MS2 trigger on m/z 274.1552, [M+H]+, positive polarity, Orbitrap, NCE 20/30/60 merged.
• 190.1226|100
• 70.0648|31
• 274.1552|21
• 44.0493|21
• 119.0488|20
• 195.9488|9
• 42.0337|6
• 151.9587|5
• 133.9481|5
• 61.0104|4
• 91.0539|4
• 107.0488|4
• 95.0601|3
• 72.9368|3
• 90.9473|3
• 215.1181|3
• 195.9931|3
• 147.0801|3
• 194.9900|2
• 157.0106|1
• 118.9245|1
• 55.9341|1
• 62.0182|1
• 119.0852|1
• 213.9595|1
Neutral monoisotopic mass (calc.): 273.1477. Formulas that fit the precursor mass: C15H19N3O2 (+0.7 ppm), C10H22F3N3S (-2.7 ppm), C12H23ClF3N (+3.0 ppm), C12H20FN3O3 (-3.5 ppm); 7 CHNOPSFCl formulas within 5 ppm. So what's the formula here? C15H19N3O2. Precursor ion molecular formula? C15H20N3O2+. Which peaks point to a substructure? 91.0539 = benzyl/tropylium. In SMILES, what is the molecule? Cc1nc(CN2CCC(c3ccc(O)cc3)CC2)no1.
